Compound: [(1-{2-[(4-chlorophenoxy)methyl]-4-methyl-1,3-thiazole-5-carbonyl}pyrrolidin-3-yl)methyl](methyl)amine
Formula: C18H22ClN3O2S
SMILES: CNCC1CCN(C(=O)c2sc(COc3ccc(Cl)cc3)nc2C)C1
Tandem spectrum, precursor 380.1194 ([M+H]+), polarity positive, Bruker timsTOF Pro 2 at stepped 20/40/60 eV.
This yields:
[68.9798,3];[69.9877,6];[111.0145,25];[139.0096,74];[141.1036,15];[194.0373,3];[202.0327,2];[203.0409,8];[238.0095,8];[253.1255,14];[266.0045,40];[380.1203,100]
CCS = 195.1
